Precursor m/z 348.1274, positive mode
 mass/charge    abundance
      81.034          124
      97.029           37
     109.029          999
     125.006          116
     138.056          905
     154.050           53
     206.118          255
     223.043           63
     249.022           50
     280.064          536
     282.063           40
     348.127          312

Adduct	[M+H]+
Formula	C18H21NO4S
Fragments	280.064 C13H14NO4S+; 249.022 C12H9O4S+; 223.043 C11H11O3S+; 206.118 C12H16NO2+; 138.056 C7H8NO2+; 125.006 C6H5OS+; 109.029 C6H5O2+; 81.034 C5H5O+
Smiles	CN(C(=O)c1occc1CS(=O)(=O)c1ccccc1)C1CCCC1
Instrument	Bruker timsTOF Pro 2
Collision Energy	stepped 20/40/60 eV
Ccs	180.4
